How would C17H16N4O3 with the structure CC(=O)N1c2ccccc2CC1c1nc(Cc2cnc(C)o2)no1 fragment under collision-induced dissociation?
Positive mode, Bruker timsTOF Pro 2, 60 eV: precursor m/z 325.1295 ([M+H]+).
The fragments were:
strong (>30%): 118.066 [C8H8N+]
medium (5-30%): 91.055 [C7H7+] 117.058 [C8H7N+] 123.056
weak (<5%): 96.045 [C5H6NO+]
CCS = 180.0
